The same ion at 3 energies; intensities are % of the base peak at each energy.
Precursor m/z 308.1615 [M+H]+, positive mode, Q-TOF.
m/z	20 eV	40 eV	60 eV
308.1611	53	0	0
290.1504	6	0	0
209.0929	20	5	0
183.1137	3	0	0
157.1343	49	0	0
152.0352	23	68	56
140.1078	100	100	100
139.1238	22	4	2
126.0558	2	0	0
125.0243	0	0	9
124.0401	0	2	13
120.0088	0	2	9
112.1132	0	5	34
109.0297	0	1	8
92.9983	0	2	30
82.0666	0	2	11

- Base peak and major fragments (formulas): 209.0929 C10H13N2O3+; 157.1343 C8H17N2O+; 152.0352 C7H6NO3+; 140.1078 C8H14NO+; 139.1238 C8H15N2+; 124.0401 C6H6NO2+; 112.1132 C7H14N+; 92.9983 C5HO2+
- From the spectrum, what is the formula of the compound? C15H21N3O4
- Structure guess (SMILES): COc1cc(=O)[nH]cc1C(=O)NCC(C)N1CCCCC1=O
